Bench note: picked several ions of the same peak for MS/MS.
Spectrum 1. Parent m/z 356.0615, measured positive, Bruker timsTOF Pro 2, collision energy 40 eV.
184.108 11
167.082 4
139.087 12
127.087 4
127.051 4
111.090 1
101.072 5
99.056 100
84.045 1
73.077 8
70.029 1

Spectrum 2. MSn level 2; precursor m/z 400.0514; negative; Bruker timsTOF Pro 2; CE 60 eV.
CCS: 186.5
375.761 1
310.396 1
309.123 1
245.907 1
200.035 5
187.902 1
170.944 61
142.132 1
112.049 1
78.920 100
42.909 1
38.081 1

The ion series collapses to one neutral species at 355.0542 from 356.0615 as [M+H]+, 355.0532 from 400.0514 as [M+HCOO]-.
{"formula": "C14H18BrN3O3", "fragments": "from the [M+H]+ precursor, 184.108 C8H14N3O2+, 139.087 C7H11N2O+, 101.072 C4H9N2O+, 99.056 C4H7N2O+, 73.077 C3H9N2+", "name": "N-[2-(2-bromophenoxy)propyl]-3-oxopiperazine-1-carboxamide", "smiles": "CC(CNC(=O)N1CCNC(=O)C1)Oc1ccccc1Br"}
